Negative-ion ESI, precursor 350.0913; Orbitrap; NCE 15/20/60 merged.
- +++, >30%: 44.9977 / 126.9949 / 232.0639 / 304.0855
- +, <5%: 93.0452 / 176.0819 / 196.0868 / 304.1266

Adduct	[M+HCOO]-
Neutral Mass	305.0931
Candidate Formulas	C15H16ClN3O2 (0.0 ppm), C10H19ClF3N3S (-3.1 ppm), C11H17FN3O4P (-3.2 ppm); 21 CHNOPSFCl formulas within 5 ppm
Formula	C15H16ClN3O2
Fragments	304.0855 C15H15ClN3O2-; 232.0639 C12H11ClN3-; 126.9949 C6H4ClO-; 93.0452 C5H5N2-
Smiles	Cc1cc(CNC(=O)C(C)Oc2cccc(Cl)c2)ncn1
